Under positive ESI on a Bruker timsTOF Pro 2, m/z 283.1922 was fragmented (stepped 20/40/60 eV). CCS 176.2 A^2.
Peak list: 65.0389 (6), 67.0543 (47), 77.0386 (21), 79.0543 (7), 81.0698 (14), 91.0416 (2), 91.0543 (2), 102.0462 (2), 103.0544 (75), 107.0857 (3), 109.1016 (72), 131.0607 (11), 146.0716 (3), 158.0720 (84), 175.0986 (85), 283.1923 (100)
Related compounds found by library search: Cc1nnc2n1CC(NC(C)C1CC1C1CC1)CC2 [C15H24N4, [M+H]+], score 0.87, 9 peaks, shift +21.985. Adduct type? [M+H]+. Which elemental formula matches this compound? C17H22N4. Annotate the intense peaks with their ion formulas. 175.0986 C9H11N4+; 158.0720 C9H8N3+; 109.1016 C8H13+; 77.0386 C6H5+; 67.0543 C5H7+. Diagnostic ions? 77.0386 = phenyl. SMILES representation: c1ccc(-n2cnc(CNC3CCC4(CC3)CC4)n2)cc1.
